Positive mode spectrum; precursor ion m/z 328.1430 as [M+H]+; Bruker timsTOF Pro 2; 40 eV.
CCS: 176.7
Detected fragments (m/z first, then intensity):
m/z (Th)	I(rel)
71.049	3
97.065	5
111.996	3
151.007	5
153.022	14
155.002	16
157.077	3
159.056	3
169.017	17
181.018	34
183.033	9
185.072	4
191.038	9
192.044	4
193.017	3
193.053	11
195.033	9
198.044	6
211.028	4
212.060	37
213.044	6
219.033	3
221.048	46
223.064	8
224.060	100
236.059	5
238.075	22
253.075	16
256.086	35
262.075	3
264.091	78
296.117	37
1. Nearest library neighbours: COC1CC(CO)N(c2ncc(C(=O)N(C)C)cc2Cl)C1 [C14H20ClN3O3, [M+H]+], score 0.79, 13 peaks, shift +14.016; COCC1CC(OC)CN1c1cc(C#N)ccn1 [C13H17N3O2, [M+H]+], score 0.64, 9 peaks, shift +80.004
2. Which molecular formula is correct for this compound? C15H22ClN3O3
3. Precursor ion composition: C15H23ClN3O3+
4. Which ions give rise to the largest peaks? 264.091 C13H15ClN3O+, 224.060 C10H11ClN3O+, 221.048 C11H10ClN2O+
5. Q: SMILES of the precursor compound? COCC1CC(OC)CN1c1ncc(C(=O)N(C)C)cc1Cl
